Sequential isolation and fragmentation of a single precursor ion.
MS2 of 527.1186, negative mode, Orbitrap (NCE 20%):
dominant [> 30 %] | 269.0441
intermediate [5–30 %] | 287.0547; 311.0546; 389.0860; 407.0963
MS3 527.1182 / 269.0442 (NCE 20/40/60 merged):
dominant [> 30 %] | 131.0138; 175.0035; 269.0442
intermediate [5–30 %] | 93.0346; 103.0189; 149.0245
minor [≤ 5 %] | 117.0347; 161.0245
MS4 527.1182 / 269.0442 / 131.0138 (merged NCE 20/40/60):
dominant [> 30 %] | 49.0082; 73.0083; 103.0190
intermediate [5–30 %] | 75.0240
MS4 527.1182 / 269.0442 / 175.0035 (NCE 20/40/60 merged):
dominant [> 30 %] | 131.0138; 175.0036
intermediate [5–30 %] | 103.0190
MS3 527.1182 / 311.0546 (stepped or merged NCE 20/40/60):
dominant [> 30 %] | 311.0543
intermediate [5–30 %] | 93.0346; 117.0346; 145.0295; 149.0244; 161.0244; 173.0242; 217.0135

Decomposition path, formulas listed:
C26H23O12-, minus C11H14O7 gives C15H9O5-, minus C7H6O3 gives C8H3O2-
C26H23O12-, minus C9H12O6 gives C17H11O6-
{"adduct": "[M-H]-", "formula": "C26H24O12", "smiles": "Oc1cc(O)c(C(=O)c2ccc(O)cc2)c(O)c1C1OC(CO)C(O)C(O)C1OC(=O)c1ccc(O)cc1"}
